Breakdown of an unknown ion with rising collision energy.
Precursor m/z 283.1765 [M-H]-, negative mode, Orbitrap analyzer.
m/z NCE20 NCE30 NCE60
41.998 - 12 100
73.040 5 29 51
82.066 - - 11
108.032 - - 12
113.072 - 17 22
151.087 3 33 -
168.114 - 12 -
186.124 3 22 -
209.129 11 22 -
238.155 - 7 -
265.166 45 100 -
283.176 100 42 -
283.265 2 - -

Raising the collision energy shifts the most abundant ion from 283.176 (C13H23N4O3-) to 41.998 (CNO-).
Q: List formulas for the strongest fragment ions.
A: 265.166 C13H21N4O2-; 209.129 C11H17N2O2-; 186.124 C8H16N3O2-; 168.114 C8H14N3O-; 151.087 C8H11N2O-; 113.072 C5H9N2O-; 82.066 C5H8N-; 73.040 C2H5N2O-
Q: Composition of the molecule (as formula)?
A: C13H24N4O3
Q: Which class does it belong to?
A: Organic acids and derivatives > Carboxylic acids and derivatives > Amino acids, peptides, and analogues
Q: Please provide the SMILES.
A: C(NC(=O)C(CC(C)C)NC(=O)C1CCCN1)C(N)=O
Q: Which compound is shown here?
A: Melanostatin
